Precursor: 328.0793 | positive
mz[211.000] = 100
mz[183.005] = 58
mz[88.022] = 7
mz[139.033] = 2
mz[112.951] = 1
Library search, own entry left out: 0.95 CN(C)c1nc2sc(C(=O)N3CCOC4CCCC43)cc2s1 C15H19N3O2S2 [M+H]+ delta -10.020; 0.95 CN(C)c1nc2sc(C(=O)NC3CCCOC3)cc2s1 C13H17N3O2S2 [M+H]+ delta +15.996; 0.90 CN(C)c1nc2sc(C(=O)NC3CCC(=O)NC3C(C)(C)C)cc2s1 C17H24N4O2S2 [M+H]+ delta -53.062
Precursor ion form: [M+H]+
Formula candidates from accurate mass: C10H15F6NO2S (-2.3 ppm), C13H17N3O3S2 (+2.7 ppm), C9H13F3N5O3P (+3.7 ppm), C11H19FNO5PS (+4.5 ppm); 73 CHNOPSFCl formulas within 10 ppm
Write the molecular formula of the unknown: C13H17N3O3S2
Best-matching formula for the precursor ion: C13H18N3O3S2+
What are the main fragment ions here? 211.000 C8H7N2OS2+, 183.005 C7H7N2S2+
Can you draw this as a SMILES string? CN(C)c1nc2sc(C(=O)NCC3COCCO3)cc2s1
Instrument: Bruker timsTOF Pro 2
Which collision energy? 40 eV
Collision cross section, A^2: 176.1
